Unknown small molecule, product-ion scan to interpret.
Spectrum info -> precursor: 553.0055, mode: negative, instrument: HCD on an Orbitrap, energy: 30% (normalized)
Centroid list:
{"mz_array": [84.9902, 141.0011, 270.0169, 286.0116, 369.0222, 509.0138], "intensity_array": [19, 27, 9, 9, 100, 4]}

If [M-H]- is correct, the neutral compound is 553.0055 + 1.0073 = 554.0128 Da.
formula_candidates=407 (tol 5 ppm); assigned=C21H13ClF6N2O5S; error=-1.8 ppm; rdbe=13
Assigned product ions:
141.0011 C6H5O2S-, loss of C15H7ClF6N2O3
84.9902 CF3O-, loss of C20H12ClF3N2O4S
Cleavage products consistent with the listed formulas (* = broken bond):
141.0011 *c1ccc(S(*)(=O)=O)cc1
84.9902 *OC(F)(F)F
The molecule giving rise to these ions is O=C(O)c1ccc(S(=O)(=O)N(Cc2ccc(OC(F)(F)F)cc2)c2ncc(C(F)(F)F)cc2Cl)cc1 (C21H13ClF6N2O5S).
